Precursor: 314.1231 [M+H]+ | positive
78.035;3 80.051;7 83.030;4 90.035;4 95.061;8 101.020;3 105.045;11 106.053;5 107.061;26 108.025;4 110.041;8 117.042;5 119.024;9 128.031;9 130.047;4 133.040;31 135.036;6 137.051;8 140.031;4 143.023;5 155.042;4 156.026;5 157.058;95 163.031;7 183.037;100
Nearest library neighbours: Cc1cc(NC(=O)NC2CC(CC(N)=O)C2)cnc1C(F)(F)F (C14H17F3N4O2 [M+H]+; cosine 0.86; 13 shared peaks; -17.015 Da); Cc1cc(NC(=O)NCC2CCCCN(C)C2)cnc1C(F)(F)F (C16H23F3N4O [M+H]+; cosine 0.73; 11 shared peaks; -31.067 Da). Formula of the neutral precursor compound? C13H14F3N5O. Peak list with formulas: 183.037 C8H5F2N2O+, 137.051 C7H6FN2+, 133.040 C7H5N2O+, 128.031 C6H4F2N+, 119.024 C6H3N2O+. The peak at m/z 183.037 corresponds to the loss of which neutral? C5H10FN3. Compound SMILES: Cc1cc(NC(=O)NCCc2cn[nH]c2)cnc1C(F)(F)F. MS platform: Bruker timsTOF Pro 2. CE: 60 eV. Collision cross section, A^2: 167.1.
